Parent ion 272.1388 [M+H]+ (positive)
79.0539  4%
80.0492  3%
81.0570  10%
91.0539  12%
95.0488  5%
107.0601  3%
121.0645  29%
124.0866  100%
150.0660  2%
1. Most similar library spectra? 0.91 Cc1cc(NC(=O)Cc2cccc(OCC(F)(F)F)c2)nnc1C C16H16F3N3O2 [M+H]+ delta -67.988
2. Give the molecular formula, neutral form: C15H17N3O2
3. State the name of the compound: N-(5,6-dimethylpyridazin-3-yl)-2-(3-methoxyphenyl)acetamide
4. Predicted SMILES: COc1cccc(CC(=O)Nc2cc(C)c(C)nn2)c1
5. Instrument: Orbitrap ID-X
6. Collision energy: NCE 60
